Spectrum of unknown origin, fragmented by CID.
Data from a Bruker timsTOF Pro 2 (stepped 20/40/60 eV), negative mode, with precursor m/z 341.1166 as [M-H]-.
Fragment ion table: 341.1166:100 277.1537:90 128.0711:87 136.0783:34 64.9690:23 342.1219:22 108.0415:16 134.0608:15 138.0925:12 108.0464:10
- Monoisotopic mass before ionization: 342.1249
- Determine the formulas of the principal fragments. 138.0925 C8H12NO-; 134.0608 C8H8NO-; 128.0711 C6H10NO2-; 108.0464 C6H6NO-; 64.9690 HO2S-
- Which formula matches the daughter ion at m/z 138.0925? C8H12NO-
- Formula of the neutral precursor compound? C15H22N2O5S
- Suggested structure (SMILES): O=C(C1CCOCC1)N1CC(CS(=O)(=O)NCc2ccco2)C1
